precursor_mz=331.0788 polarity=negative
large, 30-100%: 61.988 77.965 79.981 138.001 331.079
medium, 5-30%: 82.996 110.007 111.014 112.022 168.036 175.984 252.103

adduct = [M-H]-
formula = C13H20N2O4S2
groups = amide, sulfonamide, thiophene
smiles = Cc1cc(S(N)(=O)=O)sc1C(=O)N(C)CC1CCCOC1
name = N,3-dimethyl-N-[(oxan-3-yl)methyl]-5-sulfamoylthiophene-2-carboxamide
instrument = Orbitrap ID-X
collision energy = 45% (normalized)
